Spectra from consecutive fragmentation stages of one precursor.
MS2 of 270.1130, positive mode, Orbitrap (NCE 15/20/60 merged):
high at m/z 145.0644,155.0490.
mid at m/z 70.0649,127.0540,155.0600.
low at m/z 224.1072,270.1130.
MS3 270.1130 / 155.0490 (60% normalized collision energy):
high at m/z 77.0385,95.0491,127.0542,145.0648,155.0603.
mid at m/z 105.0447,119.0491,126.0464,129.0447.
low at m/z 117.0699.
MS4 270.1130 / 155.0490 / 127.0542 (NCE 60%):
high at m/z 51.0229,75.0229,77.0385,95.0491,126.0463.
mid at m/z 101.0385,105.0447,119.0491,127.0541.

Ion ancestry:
C16H16NO3+, minus C5H9NO2 gives C11H7O+, minus CO gives C10H7+
{"adduct": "[M+H]+", "formula": "C16H15NO3", "smiles": "O=C(NC1(C(=O)O)CCC1)c1ccc2ccccc2c1"}
